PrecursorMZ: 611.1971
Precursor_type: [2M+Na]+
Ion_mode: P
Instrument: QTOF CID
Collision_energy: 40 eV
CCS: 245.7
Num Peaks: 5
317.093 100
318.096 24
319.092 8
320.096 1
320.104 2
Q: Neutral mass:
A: 294.1038
Q: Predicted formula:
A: C14H18N2O3S
